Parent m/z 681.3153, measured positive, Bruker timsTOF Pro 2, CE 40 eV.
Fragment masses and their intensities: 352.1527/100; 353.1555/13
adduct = [2M+Na]+
formula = C19H23NO4
precursor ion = C38H46N2NaO8+
